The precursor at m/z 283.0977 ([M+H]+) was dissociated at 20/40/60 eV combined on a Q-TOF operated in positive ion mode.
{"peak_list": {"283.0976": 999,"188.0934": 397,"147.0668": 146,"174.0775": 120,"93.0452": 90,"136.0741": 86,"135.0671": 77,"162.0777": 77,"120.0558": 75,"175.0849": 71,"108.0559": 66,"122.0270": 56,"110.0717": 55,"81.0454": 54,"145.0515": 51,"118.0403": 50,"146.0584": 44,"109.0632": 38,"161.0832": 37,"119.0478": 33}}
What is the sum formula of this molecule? C10H14N6O2S. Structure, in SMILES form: n1cc(NCCNS(C)(=O)=O)nc(-n2cccn2)c1.
